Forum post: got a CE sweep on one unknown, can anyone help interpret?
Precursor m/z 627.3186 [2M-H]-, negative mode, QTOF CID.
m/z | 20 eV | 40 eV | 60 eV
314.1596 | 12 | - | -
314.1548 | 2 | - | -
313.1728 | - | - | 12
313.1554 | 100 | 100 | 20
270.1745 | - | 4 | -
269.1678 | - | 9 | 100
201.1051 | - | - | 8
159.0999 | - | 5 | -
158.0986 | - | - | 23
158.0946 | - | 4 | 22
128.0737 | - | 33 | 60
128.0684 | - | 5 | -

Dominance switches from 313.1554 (C18H21N2O3-) to 269.1678 (C17H21N2O-) across the collision energy range.
formula: C18H22N2O3
smiles: Cn1cc(CCC(=O)N2CCCC(C(=O)O)C2)c2ccccc21
